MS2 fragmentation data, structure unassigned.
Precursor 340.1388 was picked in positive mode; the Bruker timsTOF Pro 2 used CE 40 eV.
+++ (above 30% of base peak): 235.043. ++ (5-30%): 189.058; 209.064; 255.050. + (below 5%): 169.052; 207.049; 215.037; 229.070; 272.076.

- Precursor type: [M+H]+
- Give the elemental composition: C15H16F3N5O
- Structure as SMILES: CC1(NC(=O)Nc2ccn(-c3ncccc3C(F)(F)F)n2)CCC1
